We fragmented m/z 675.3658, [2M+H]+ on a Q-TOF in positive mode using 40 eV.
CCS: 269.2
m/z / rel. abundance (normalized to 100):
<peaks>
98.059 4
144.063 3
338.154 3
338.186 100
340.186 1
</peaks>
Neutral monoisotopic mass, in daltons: 337.1790
Elemental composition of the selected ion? C40H47N6O4+
What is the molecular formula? C20H23N3O2
rdbe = 11
Present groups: amide; lactam; benzene ring; pyridine; piperidine
Putative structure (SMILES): CN1C(=O)CCC1C(=O)N1CCC(c2cccc3cnccc23)CC1
